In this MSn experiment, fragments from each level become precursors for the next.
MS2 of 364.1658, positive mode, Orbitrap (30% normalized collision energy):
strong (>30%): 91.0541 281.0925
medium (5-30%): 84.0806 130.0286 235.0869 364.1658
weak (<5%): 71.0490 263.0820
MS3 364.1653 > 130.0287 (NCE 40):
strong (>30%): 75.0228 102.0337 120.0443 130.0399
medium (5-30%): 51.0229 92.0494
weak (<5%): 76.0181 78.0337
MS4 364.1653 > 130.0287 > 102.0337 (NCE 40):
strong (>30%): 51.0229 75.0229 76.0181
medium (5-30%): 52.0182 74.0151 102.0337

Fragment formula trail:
C21H22N3O3+ -(C13H18N2O2)-> C8H4NO+ -(CO)-> C7H4N+
Question: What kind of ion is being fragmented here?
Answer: [M+H]+
Question: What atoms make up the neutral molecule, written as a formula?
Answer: C21H21N3O3
Question: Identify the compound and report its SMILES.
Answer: C1COCC1N(C)C(=O)c1nn(Cc2ccccc2)c(=O)c2ccccc12
